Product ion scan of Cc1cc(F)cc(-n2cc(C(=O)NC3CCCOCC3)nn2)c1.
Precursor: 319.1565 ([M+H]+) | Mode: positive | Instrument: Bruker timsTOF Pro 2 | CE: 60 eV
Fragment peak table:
strong at m/z 148.056 135.048 101.039 176.051.
medium at m/z 109.045 121.045 79.054 81.070 128.049 150.063 77.038 111.048 123.060 83.029 75.023 138.072 146.041 108.037.
weak at m/z 103.054 126.072.
Collision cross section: 179.4
